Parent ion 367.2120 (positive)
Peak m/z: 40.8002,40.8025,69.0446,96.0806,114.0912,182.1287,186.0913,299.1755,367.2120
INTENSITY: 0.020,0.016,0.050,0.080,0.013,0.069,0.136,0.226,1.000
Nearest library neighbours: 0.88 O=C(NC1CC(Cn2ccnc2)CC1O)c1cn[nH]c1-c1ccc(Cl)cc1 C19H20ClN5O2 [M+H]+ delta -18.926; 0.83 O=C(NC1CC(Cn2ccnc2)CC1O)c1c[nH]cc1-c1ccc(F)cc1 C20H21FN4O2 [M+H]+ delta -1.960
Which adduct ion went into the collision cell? [M+H]+
Neutral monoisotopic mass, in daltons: 366.2056
Possible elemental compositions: C18H30ClF3N2 (-0.6 ppm), C21H26N4O2 (-2.3 ppm), C14H31N4O5P (+4.1 ppm), C18H35FO2S2 (-4.2 ppm); 22 CHNOPSFCl formulas within 5 ppm
Determine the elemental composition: C21H26N4O2
Parent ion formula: C21H27N4O2+
Main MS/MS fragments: 299.1755 C18H23N2O2+; 186.0913 C12H12NO+; 96.0806 C6H10N+
Canonical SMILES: O=C(CCCc1c[nH]c2ccccc12)NC1CC(Cn2ccnc2)CC1O
Which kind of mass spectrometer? Orbitrap ID-X
Energy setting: NCE 20
